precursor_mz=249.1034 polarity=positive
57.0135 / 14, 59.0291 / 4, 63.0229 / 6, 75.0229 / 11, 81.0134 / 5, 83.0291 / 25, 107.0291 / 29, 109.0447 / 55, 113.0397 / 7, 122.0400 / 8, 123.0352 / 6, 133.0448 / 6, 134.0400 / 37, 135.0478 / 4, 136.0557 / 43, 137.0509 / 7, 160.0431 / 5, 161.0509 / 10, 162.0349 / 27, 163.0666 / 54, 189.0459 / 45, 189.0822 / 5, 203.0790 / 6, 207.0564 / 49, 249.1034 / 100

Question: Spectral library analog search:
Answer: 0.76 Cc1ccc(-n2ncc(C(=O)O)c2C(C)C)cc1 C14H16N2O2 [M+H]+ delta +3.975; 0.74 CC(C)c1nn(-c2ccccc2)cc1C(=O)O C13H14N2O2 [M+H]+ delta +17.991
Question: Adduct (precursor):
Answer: [M+H]+
Question: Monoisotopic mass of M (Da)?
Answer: 248.0961
Question: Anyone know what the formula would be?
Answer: C13H13FN2O2
Question: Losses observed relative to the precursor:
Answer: C3H6 (propene) to 207.0564
Question: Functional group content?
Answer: carboxylic acid; benzene ring; pyrazole; aryl fluoride
Question: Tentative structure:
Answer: CC(C)c1c(C(=O)O)cnn1-c1ccc(F)cc1
Question: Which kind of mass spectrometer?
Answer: Orbitrap ID-X, MSn scans merged into one pseudo-MS2
Question: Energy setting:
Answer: stepped or merged NCE 20/40/45/60
